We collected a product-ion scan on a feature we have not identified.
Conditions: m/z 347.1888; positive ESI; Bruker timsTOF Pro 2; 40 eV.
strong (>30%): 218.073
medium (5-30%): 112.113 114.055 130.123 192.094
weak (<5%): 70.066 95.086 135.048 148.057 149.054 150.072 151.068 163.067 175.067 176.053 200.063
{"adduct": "[M+H]+", "formula": "C18H23FN4O2", "smiles": "CC(O)CC1CCCN1C(=O)Nc1cc(-c2ccc(F)cc2)n(C)n1"}
